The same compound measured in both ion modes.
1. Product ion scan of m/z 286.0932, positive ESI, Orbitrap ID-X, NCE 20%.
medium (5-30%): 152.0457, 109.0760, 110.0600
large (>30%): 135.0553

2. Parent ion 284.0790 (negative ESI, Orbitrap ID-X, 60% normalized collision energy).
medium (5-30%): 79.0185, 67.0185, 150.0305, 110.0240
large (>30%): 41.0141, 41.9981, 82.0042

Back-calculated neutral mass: 285.0859 from 286.0932 as [M+H]+; 285.0863 from 284.0790 as [M-H]-.
MolecularFormula:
C13H11N5O3
For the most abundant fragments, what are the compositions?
from the [M-H]- precursor, 150.0305 C6H4N3O2-, 82.0042 C2N3O-, 67.0185 C4H3O-, 41.9981 CNO-, 41.0141 CHN2-
SMILES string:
O=C(NCc1ccccn1)Nc1nnc(-c2ccco2)o1
